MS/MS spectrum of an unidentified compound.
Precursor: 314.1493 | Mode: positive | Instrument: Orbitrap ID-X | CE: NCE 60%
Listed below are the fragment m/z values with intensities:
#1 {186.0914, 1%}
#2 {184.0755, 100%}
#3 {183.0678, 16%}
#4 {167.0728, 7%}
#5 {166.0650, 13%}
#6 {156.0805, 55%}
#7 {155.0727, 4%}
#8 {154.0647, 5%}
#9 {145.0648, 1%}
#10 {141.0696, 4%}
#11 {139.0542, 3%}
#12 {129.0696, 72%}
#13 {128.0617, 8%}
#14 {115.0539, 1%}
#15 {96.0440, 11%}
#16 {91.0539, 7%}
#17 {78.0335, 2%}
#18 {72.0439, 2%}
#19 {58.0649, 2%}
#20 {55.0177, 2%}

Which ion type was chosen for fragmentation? [M+H]+. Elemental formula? C17H19N3O3. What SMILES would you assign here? CC(=O)NCC(=O)N(C)Cc1cccnc1Oc1ccccc1. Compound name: 2-ACETAMIDO-N-METHYL-N-[(2-PHENOXYPYRIDIN-3-YL)METHYL]ACETAMIDE.
